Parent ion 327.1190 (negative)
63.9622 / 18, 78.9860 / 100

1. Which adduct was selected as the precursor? [M-H]-
2. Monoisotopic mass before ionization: 328.1257
3. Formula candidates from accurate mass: C17H25ClO2S (-0.3 ppm), C15H21FN2O3S (+1.8 ppm), C15H21F5S (-6.5 ppm), C10H24N4O4S2 (+7.3 ppm), C12H17FN6O4 (-9.9 ppm); 60 CHNOPSFCl formulas within 10 ppm
4. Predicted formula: C15H21FN2O3S
5. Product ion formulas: 78.9860 CH3O2S-, 63.9622 O2S-
6. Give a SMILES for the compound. CS(=O)(=O)CCC(=O)NC1CCCN(c2ccccc2F)C1
7. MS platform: Bruker timsTOF Pro 2
8. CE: 40 eV
9. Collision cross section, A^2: 177.3
